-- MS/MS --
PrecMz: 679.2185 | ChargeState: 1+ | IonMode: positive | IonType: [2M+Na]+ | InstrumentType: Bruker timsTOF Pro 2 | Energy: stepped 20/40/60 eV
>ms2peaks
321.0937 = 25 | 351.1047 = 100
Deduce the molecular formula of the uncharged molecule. C16H21FO4S.
